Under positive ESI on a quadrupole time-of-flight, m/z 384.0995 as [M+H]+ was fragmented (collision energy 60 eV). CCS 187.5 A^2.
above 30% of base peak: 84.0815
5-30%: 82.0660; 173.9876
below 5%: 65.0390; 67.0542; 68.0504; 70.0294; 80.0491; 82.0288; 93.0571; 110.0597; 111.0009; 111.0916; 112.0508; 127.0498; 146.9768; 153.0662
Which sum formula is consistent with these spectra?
C16H19Cl2N5O2
What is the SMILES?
Cc1cc(Cl)c(NC(=O)N2CCCC(n3cc(CO)nn3)C2)cc1Cl
